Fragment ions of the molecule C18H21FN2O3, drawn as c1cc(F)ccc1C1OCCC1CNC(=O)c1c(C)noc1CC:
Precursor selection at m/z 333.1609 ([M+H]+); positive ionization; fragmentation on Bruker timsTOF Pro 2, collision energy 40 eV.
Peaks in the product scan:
82.029 26
109.046 3
133.045 7
135.062 3
138.055 100
145.046 3
146.053 38
161.077 19
CCS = 179.2
